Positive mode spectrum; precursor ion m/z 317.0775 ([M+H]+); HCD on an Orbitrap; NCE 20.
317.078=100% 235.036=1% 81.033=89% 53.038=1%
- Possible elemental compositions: C13H12ClF3N4 (-0.1 ppm), C16H16N2OS2 (-0.6 ppm), C11H9ClN10 (+0.7 ppm), C21H10F2O (+0.8 ppm), C12H13FN2O7 (-1.4 ppm); 37 CHNOPSFCl formulas within 5 ppm
- Candidate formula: C16H16N2OS2
- Which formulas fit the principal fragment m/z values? 81.033 C5H5O+
- What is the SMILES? CC1CCc2c(sc3ncnc(SCc4ccco4)c23)C1
